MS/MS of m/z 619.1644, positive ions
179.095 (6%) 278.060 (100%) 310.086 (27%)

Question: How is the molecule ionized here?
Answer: [2M+H]+
Question: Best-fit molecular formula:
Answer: C13H15N3O4S
Question: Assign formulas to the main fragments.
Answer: 310.086 C13H16N3O4S+
Question: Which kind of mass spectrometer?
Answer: Bruker timsTOF Pro 2
Question: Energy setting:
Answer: 20 eV
Question: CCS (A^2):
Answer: 236.2
